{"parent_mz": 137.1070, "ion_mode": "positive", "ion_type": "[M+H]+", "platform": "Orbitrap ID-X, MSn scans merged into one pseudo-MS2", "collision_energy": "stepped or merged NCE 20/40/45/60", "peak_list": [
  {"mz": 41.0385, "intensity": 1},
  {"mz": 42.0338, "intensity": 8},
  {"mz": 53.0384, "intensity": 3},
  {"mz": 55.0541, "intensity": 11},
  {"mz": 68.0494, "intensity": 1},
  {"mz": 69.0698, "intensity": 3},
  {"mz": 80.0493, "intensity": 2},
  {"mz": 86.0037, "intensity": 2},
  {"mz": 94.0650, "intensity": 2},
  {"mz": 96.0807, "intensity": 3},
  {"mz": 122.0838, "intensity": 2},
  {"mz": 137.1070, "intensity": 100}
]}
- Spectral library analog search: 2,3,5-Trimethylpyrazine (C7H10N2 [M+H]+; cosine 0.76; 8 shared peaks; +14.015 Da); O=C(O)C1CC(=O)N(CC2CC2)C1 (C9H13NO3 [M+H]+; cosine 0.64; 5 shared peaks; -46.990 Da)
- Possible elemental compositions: C8H12N2 (-2.4 ppm)
- Give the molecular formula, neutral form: C8H12N2
- Chemical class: Diazines / Pyrazines
- Resolved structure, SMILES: Cc1nc(C)c(C)nc1C
- Identified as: 2,3,5,6-Tetramethylpyrazine
